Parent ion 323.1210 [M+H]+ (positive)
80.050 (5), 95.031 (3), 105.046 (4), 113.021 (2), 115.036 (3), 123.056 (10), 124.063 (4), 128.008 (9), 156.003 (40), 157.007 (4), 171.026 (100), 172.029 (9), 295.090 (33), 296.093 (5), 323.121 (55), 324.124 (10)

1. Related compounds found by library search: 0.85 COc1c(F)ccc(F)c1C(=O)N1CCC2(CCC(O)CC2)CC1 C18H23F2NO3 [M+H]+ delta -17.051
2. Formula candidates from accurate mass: C16H16F2N2O3 (+2.6 ppm), C12H20F5O2P (+5.0 ppm), C12H23N2O4PS (+6.5 ppm), C22H14N2O (+9.7 ppm); 60 CHNOPSFCl formulas within 10 ppm
3. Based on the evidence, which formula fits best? C16H16F2N2O3
4. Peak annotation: 295.090 C14H13F2N2O3+; 171.026 C8H5F2O2+; 156.003 C7H2F2O2+; 128.008 C6H2F2O+; 80.050 C5H6N+
5. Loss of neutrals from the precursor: C2H4 (ethylene) to 295.090
6. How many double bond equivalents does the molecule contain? 9
7. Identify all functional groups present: amide; methoxy; benzene ring; pyridine; aryl fluoride
8. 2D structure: CCOc1cc(CNC(=O)c2c(F)ccc(F)c2OC)ccn1
9. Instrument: Bruker timsTOF Pro 2
10. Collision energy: stepped 20/40/60 eV
11. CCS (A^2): 172.4
